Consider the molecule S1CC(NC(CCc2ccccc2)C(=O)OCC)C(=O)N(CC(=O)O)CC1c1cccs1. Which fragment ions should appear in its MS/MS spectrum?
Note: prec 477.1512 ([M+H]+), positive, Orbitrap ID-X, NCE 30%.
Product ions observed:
30-100%: 166.998 [C8H7S2+], 178.032 [C9H8NOS+], 184.042 [C8H10NO2S+], 190.032 [C10H8NOS+], 190.068 [C11H12NS+], 224.019 [C10H10NOS2+], 224.038 [C10H10NO3S+], 236.037 [C11H10NO3S+], 242.030 [C10H12NO2S2+], 264.105 [C14H18NO2S+], 270.025 [C11H12NO3S2+] | 5-30%: 76.039 [C2H6NO2+], 116.070 [C5H10NO2+], 192.084 [C11H14NS+], 213.999 [C8H8NO2S2+], 266.120 [C14H20NO2S+]
